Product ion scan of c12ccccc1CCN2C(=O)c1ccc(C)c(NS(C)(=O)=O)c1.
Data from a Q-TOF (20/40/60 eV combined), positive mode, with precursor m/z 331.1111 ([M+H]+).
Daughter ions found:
77.038 / 0.04 (C6H5+), 78.047 / 0.05 (C6H6+), 104.050 / 0.29 (C7H6N+), 105.058 / 0.88 (C7H7N+), 122.061 / 0.07, 128.050 / 0.06 (C9H6N+), 133.053 / 0.27 (C8H7NO+), 146.061 / 0.05 (C9H8NO+), 212.038 / 0.67 (C9H10NO3S+), 214.036 / 0.04, 252.126 / 0.14 (C16H16N2O+), 331.112 / 1.00 (C17H19N2O3S+)
